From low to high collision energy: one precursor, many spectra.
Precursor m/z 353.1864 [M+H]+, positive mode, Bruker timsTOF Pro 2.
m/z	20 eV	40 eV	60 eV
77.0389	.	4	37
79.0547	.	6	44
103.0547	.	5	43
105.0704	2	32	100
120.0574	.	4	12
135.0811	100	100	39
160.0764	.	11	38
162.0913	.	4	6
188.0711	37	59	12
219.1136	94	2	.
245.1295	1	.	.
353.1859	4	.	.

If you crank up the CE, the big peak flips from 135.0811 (C9H11O+) to 105.0704 (C8H9+).
Which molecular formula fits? C21H24N2O3. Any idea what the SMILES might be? COc1ccccc1C(C)N(C)C(=O)c1cccc(N2CCCC2=O)c1.
